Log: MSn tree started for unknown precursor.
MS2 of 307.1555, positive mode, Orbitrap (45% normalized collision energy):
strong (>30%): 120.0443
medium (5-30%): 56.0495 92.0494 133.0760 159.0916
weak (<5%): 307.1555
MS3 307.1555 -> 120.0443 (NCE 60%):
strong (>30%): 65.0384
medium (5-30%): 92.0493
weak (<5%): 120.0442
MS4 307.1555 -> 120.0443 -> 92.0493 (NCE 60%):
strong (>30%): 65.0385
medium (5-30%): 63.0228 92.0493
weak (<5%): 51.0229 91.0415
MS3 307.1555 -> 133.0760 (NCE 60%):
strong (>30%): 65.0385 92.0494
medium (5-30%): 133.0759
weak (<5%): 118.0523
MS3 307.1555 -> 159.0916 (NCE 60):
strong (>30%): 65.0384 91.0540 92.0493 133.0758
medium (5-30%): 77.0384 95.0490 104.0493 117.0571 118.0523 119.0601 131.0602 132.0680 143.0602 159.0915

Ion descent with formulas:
C18H19N4O+ -(C11H13N3)-> C7H6NO+ -(CO)-> C6H6N+
C18H19N4O+ -(C10H10N2O)-> C8H9N2+
C18H19N4O+ -(C8H8N2O)-> C10H11N2+
Question: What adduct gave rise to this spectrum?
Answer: [M+H]+
Question: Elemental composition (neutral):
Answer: C18H18N4O
Question: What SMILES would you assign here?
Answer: Cc1nc2ccccc2n1C1CN(C(=O)Cc2cccnc2)C1
